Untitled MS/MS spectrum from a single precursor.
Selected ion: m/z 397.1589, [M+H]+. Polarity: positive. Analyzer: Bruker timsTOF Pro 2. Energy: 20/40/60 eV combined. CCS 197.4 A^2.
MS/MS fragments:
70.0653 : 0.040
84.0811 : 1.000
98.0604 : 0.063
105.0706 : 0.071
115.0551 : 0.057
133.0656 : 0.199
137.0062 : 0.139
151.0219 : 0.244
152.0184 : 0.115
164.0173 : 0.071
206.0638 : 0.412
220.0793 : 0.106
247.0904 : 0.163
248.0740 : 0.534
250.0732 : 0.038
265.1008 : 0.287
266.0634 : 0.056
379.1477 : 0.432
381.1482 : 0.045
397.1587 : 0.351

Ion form [M+H]+; neutral M computed as 397.1589 - 1.0073 = 396.1516.
Candidate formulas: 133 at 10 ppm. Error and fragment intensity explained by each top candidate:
C15H24N8OS2 +0.4 ppm, 98%
C22H24N2O3S +2.2 ppm, 99%
C14H20N8O6 +2.6 ppm, 98%
Formula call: C22H24N2O3S | +2.2 ppm | RDBE 12
Main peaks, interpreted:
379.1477 C22H23N2O2S+, loss of water (H2O)
265.1008 C13H17N2O2S+, loss of C9H8O
248.0740 C13H14NO2S+, loss of C9H11NO
206.0638 C11H12NOS+, loss of C11H13NO2
151.0219 C8H7OS+, loss of C14H18N2O2
133.0656 C9H9O+, loss of C13H16N2O2S
84.0811 C5H10N+, loss of C17H15NO3S
Cleaved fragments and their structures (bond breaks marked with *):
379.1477 *C1Cc2ccccc2C1NC(=O)c1ccccc1SCC(=O)N1CCCC1
265.1008 *NC(=O)c1ccccc1SCC(=O)N1CCCC1
248.0740 *C(=O)c1ccccc1SCC(=O)N1CCCC1
133.0656 *C1c2ccccc2CC1O
Pretty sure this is N-[(1S,2R)-2-hydroxy-2,3-dihydro-1H-inden-1-yl]-2-{[2-oxo-2-(pyrrolidin-1-yl)ethyl]sulfanyl}benzamide, C22H24N2O3S, SMILES C1c2ccccc2C(NC(=O)c2ccccc2SCC(=O)N2CCCC2)C1O.
